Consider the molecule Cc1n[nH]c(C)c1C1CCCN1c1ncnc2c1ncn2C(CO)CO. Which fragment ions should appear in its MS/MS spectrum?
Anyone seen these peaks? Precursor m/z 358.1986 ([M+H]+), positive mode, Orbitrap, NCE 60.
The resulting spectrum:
+++, 30-100% | 188.0931 [C9H10N5+]	149.1073 [C9H13N2+]
++, 5-30% | 108.0807 [C7H10N+]	262.1298 [C12H16N5O2+]	148.0617 [C6H6N5+]	109.0759 [C6H9N2+]	171.0666 [C9H7N4+]	136.0617 [C5H6N5+]	93.0572 [C6H7N+]	134.0838 [C8H10N2+]
+, 0-5% | 173.0697 [C8H7N5+]	210.0987 [C8H12N5O2+]
